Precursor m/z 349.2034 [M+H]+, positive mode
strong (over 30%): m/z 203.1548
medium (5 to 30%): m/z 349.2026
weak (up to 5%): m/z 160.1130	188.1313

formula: C21H24N4O
smiles: c1ccc(N2CCN(Cc3nnc(-c4ccccc4)o3)CC2)c(C)c1C
name: 1-(2,3-dimethylphenyl)-4-[(5-phenyl-1,3,4-oxadiazol-2-yl)methyl]piperazine
instrument: Bruker timsTOF Pro 2
collision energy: 20 eV
ccs: 187.6
